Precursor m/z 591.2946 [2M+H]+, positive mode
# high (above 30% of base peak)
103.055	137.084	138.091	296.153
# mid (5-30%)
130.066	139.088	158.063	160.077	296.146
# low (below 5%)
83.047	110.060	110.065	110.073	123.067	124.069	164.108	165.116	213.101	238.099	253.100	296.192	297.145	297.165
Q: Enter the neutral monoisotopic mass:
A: 295.1433
Q: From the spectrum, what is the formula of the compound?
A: C16H17N5O
Q: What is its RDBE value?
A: 11
Q: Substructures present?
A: tertiary amine; benzene ring
Q: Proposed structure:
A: Cc1nnc2n1CCN(Cc1coc(-c3ccccc3)n1)C2
Q: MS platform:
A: Bruker timsTOF Pro 2
Q: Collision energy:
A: 60 eV
Q: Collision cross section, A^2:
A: 235.6
